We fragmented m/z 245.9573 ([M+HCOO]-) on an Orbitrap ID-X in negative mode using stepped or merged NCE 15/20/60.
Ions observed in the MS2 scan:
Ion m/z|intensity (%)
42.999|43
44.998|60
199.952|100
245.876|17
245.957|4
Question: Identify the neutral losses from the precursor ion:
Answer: CH2O2 (formic acid from the adduct) to 199.952
Question: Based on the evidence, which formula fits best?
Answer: C5H5BBrNO2
Question: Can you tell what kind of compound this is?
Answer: Organoheterocyclic compounds > Pyridines and derivatives > Halopyridines
Question: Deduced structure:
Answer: OB(O)c1ccc(Br)nc1
